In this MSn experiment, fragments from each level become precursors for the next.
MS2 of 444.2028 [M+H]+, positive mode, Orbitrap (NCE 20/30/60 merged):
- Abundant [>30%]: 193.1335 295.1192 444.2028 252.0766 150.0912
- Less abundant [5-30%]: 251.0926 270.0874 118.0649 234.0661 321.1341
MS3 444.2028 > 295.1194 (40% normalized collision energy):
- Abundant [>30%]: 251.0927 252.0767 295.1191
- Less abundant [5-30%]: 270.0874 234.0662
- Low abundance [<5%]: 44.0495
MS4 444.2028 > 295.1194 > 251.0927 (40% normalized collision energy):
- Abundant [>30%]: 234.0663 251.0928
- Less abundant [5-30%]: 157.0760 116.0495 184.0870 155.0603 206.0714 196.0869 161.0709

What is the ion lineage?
C25H26N5O3+ -(C9H11NO)-> C16H15N4O2+ -(C2H4O)-> C14H11N4O+
Q: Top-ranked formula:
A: C25H25N5O3
Q: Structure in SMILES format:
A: Cc1nn(-c2ccccc2)c2[nH]cc(C(=O)N3CCN(c4ccccc4OC)CC3)c(=O)c12
